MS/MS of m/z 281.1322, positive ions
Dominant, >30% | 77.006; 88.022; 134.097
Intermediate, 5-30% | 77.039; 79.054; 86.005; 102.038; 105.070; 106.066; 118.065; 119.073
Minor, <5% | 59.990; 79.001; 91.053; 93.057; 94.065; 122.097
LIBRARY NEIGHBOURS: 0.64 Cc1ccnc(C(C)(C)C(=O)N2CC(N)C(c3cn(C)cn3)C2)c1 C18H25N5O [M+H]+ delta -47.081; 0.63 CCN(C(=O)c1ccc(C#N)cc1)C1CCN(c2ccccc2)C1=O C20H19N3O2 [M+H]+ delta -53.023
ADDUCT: [M+H]+
FORMULA: C14H20N2O2S
DIAGNOSTIC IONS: 77.039 = phenyl
SMILES: N(C(=O)CN1CCS(=O)CC1)c1cccc(CC)c1
INSTRUMENT: Bruker timsTOF Pro 2
COLLISION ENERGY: 60 eV
CCS: 171.6
